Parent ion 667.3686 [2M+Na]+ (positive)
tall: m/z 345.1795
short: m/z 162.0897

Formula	C17H26N2O4
Fragments	345.1795 C17H26N2NaO4+, 162.0897 C8H13NNaO+
Smiles	C1(CCC(=O)O)CCCCN1C(=O)CC(C)c1c(C)noc1C
Instrument	Bruker timsTOF Pro 2
Collision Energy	40 eV
Ccs	244.6
